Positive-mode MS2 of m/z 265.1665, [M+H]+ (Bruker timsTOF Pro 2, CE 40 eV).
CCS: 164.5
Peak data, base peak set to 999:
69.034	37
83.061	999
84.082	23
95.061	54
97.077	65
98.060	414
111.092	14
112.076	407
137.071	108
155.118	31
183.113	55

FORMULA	C13H20N4O2
SMILES	Cc1cnn(CCC(=O)N2CCNC(=O)C2(C)C)c1
